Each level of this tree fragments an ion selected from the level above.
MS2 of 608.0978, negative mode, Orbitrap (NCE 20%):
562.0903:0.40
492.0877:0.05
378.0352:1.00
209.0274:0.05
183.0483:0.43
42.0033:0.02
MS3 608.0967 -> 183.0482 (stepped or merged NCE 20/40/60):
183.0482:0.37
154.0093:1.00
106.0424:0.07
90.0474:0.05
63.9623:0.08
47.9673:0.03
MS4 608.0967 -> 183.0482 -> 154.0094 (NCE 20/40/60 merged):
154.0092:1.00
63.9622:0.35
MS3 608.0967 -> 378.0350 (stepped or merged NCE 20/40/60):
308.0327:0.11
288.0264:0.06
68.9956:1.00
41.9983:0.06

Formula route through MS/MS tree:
C26H21F7NO6S- -(C17H10F7NO4)-> C9H11O2S- -(C2H5)-> C7H6O2S-
- Adduct: [M+HCOO]-
- Formula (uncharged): C25H20F7NO4S
- Chemical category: Benzene and substituted derivatives / Biphenyls and derivatives
- Proposed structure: CCS(=O)(=O)c1ccc(CC(=O)Nc2ccc(-c3ccc(C(O)(C(F)(F)F)C(F)(F)F)cc3F)cc2)cc1
